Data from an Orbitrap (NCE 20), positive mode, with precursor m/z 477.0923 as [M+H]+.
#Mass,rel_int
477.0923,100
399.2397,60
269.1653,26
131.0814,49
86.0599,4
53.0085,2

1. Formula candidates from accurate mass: C25H15ClF2N4O2 (-0.3 ppm), C20H12F4N6O4 (-1.2 ppm), C12H28Cl2FN4O6PS (+4.6 ppm), C18H26ClN4O3PS2 (-4.7 ppm); 242 CHNOPSFCl formulas within 5 ppm
2. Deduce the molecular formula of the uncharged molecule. C25H15ClF2N4O2
3. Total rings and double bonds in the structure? 19
4. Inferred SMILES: O=C(O)c1ccc(Nc2ncc3c(n2)-c2ccc(Cl)cc2C(c2c(F)cccc2F)=NC3)cc1
